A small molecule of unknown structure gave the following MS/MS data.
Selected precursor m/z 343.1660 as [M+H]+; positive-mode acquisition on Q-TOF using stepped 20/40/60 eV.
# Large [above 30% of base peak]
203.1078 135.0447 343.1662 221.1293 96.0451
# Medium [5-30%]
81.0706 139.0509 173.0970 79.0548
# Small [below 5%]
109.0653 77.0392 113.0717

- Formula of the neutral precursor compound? C19H22N2O4
- Which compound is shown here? 1-(1,3-dioxaindan-5-yl)-N-[(3-methyl-1,2-oxazol-5-yl)methyl]cyclohexane-1-carboxamide
- Connectivity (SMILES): Cc1cc(CNC(=O)C2(c3ccc4c(c3)OCO4)CCCCC2)on1
